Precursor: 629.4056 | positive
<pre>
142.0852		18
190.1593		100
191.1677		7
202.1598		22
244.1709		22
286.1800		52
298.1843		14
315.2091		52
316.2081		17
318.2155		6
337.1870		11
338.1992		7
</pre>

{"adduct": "[2M+H]+", "formula": "C19H26N2O2", "precursor_ion": "C38H53N4O4+", "fragments": "286.1800 C18H24NO2+; 244.1709 C16H22NO+; 202.1598 C14H20N+; 190.1593 C13H20N+; 142.0852 C7H12NO2+", "groups": "amide; lactam; benzene ring; piperidine", "name": "5-{3-[(4-methylphenyl)methyl]piperidine-1-carbonyl}piperidin-2-one", "smiles": "Cc1ccc(CC2CCCN(C(=O)C3CCC(=O)NC3)C2)cc1", "instrument": "Bruker timsTOF Pro 2", "collision_energy": "60 eV", "ccs": "246.1"}
